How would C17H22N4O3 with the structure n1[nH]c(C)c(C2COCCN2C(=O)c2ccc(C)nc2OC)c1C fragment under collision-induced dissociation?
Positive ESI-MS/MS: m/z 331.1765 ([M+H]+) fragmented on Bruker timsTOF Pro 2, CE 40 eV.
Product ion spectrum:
strong (>30%): 150.055 [C8H8NO2+]
medium (5-30%): 149.071 [C8H9N2O+] 92.050 [C6H6N+] 120.045 [C7H6NO+] 193.097 [C10H13N2O2+] 139.087 [C7H11N2O+]
weak (<5%): 94.066 [C6H8N+] 122.060 [C7H8NO+] 136.040 [C7H6NO2+]
Collision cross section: 182.0
